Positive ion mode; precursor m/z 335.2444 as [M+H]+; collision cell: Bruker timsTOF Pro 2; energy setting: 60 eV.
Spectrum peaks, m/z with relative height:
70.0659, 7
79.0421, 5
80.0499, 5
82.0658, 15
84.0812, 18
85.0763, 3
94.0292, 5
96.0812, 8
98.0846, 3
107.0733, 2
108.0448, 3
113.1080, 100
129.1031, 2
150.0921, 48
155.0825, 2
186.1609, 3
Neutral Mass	334.2369
Precursor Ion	C18H31N4O2+
Fragments	150.0921 C9H12NO+; 113.1080 C6H13N2+; 96.0812 C6H10N+; 84.0812 C5H10N+; 82.0658 C5H8N+
Formula	C18H30N4O2
Rdbe	6
Groups	amide; tertiary amine
Smiles	CCNC(=O)CN1CCCN(C(=O)c2cc(CC(C)C)c[nH]2)CC1
